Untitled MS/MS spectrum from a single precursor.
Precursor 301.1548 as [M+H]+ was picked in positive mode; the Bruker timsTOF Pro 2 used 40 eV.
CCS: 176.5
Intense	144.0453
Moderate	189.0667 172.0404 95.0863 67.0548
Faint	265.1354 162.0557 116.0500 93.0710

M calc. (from [M+H]+): 301.1548 - 1.0073 = 300.1475 Da
At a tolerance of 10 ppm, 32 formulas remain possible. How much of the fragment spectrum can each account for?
C8H22FN6O3P +0.1 ppm, 98%
C17H20N2O3 +0.4 ppm, 96%
C8H25N6O2PS -7.4 ppm, 91%
Tied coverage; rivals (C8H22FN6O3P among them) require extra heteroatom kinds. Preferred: C17H20N2O3, +0.4 ppm, RDBE 9.
Key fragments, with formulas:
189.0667 C10H9N2O2+, loss of C7H12O
172.0404 C10H6NO2+, loss of C7H15NO
144.0453 C9H6NO+, loss of C8H15NO2
95.0863 C7H11+, loss of C10H10N2O3
67.0548 C5H7+, loss of C12H14N2O3
All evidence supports C17H20N2O3 with the connectivity O=C(NCC1(O)CCCCC1)c1cc(=O)c2ccccc2[nH]1.
